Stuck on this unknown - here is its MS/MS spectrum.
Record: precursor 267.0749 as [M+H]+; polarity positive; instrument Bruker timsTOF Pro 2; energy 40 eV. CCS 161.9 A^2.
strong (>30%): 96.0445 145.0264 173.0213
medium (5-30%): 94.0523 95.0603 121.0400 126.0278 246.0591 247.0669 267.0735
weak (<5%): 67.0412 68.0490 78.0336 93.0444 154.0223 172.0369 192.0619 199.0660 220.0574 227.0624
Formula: C13H9F3N2O
Groups: amide, benzene ring, pyridine, trifluoromethyl
Smiles: c1(NC(=O)c2cccc(C(F)(F)F)c2)cccnc1
